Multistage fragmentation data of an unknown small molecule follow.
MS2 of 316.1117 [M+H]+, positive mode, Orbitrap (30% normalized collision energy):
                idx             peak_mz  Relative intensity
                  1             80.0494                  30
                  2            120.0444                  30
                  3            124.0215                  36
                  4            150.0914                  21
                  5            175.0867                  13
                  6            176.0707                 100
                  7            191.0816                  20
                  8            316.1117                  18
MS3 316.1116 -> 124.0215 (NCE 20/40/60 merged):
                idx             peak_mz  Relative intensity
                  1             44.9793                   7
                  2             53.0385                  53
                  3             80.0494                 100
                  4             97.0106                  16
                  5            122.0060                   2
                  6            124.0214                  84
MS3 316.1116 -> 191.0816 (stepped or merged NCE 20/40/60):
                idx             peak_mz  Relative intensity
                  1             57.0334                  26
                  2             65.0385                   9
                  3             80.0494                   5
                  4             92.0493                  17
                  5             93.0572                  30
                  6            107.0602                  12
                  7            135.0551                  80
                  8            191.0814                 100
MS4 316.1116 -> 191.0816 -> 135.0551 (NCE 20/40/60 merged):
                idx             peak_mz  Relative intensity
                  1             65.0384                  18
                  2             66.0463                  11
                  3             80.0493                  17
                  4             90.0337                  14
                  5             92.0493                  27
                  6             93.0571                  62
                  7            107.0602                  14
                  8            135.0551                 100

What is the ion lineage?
C16H18N3O2S+ -(C10H12N2O2)-> C6H6NS+
C16H18N3O2S+ -(C6H7NS)-> C10H11N2O2+ -(C3H4O)-> C7H7N2O+
Question: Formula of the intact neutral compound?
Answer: C16H17N3O2S
Question: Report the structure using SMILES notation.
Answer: CCC(=O)Nc1ccc(C(=O)NN=Cc2sccc2C)cc1
